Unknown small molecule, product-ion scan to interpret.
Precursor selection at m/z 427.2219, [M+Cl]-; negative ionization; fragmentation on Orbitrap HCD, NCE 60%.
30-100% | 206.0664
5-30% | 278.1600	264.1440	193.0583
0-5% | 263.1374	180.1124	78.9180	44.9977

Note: [M+Cl]- assumed; M = 427.2219 - 34.9694 = 392.2525 Da.
My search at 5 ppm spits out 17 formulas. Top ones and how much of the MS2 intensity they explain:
C17H34F2N6S -2.2 ppm, 95%
C19H32N6O3 -2.8 ppm, 97%
C17H31F3N6O +3.5 ppm, 95%
Formula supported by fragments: C19H32N6O3, -2.8 ppm, RDBE 7.
Working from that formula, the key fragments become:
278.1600 C13H20N5O2-, loss of C6H12ClNO
264.1440 C12H18N5O2-, loss of C7H14ClNO
206.0664 C8H8N5O2-, loss of C11H24ClNO
Structural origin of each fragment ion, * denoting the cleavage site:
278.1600 *Cn1c(NCCC(C)C)nc2c1c(=O)n(C)c(=O)n2C
264.1440 *n1c(NCCC(C)C)nc2c1c(=O)n(C)c(=O)n2C
Compound: CC(C)CCNC(=O)Cn1c(NCCC(C)C)nc2c1c(=O)n(C)c(=O)n2C; Formula: C19H32N6O3
Exact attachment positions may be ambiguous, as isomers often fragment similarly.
